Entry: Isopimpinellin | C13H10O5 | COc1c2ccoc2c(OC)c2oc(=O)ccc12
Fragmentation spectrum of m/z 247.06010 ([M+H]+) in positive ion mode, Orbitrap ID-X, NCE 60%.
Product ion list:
95.01286: 13 / 105.03358: 8 / 133.02867: 7 / 159.00696: 6 / 161.02370: 27 / 189.01869: 44 = C10H5O4+ / 217.01381: 100 = C11H5O5+
